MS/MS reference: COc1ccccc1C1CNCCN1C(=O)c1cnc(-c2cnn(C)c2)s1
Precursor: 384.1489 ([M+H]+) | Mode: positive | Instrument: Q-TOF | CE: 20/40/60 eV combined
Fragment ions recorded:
strong (>30%): 164.028 [C7H6N3S+] 192.023 [C8H6N3OS+] 235.065 [C10H11N4OS+]
medium (5-30%): 384.150 [C19H22N5O2S+]
weak (<5%): 120.056 137.017 [C6H5N2S+] 150.092 [C9H12NO+]
Collision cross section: 196.9
